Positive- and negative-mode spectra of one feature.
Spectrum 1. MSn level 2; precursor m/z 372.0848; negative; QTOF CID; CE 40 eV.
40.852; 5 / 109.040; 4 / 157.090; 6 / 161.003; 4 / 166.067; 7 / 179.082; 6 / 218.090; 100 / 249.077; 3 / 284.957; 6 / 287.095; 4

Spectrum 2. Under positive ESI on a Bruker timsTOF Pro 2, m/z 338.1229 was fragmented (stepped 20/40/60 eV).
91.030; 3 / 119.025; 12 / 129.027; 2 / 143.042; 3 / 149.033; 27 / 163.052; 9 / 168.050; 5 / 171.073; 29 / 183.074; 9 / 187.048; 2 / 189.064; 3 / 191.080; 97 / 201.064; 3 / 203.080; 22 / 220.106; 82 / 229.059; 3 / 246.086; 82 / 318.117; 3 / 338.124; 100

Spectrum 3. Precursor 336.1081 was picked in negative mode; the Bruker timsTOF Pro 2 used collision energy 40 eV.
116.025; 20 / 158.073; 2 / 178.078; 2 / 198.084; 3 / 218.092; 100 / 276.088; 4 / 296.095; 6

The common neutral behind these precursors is 337.1154 from 372.0848 as [M+Cl]-, 337.1156 from 338.1229 as [M+H]+, 337.1154 from 336.1081 as [M-H]-.
- Deduce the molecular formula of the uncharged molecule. C15H14F3N5O
- What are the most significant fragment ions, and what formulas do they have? from the [M+H]+ precursor, 246.086 C10H11F3N3O+, 220.106 C9H13F3N3+, 203.080 C9H10F3N2+, 191.080 C8H10F3N2+, 149.033 C5H4F3N2+
- Propose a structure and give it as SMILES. C(#N)c1c[nH]c(C(=O)N2CCCC(c3ncc(C(F)(F)F)[nH]3)C2)c1
